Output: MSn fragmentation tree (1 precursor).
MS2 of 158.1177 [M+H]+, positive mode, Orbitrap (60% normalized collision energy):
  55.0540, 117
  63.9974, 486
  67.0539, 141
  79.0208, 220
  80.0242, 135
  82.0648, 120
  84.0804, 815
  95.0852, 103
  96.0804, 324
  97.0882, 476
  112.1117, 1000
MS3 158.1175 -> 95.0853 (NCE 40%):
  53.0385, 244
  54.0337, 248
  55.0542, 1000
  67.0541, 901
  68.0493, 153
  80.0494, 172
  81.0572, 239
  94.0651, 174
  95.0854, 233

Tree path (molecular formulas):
C8H16NO2+ -(CH5NO2)-> C7H11+
{"formula": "C8H15NO2", "smiles": "CC1(C)CCCNC1C(=O)O"}
